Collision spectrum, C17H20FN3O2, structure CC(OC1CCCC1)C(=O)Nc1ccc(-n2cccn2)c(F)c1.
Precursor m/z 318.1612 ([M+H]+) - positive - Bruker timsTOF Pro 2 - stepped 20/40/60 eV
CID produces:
135.0480 | 116 / 150.0694 | 66 / 162.0588 | 112 / 177.0809 | 66 / 178.0782 | 83 / 204.0936 | 772 / 250.0987 | 68 / 318.1621 | 999
CCS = 183.5
